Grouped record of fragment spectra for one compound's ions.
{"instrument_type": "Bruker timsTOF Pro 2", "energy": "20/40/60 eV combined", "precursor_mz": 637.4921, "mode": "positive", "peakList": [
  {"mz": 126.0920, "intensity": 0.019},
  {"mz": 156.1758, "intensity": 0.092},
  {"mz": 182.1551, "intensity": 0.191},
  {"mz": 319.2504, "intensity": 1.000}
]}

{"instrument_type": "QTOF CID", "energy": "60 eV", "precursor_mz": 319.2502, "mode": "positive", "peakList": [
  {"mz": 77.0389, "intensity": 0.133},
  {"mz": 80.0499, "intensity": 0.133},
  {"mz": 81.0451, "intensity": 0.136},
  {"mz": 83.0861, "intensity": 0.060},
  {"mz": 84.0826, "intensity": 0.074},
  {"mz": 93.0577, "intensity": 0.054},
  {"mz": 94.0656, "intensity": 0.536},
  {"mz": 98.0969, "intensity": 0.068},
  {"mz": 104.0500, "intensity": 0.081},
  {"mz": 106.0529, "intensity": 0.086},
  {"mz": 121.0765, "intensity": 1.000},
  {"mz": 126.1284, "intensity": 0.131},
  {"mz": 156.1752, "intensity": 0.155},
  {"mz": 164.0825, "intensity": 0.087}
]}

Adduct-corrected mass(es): 318.2424 from 637.4921 as [2M+H]+, 318.2429 from 319.2502 as [M+H]+.
formula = C18H30N4O
fragments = from the [2M+H]+ precursor, 319.2504 C18H31N4O+; 182.1551 C11H20NO+; 156.1758 C10H22N+
smiles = CCC1(CC)CCCN(C(=O)NC2CCc3[nH]ncc3C2)CC1
